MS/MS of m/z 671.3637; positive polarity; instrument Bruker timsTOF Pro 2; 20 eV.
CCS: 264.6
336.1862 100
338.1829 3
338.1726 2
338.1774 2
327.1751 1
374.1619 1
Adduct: [2M+H]+
Formula: C16H25N5OS
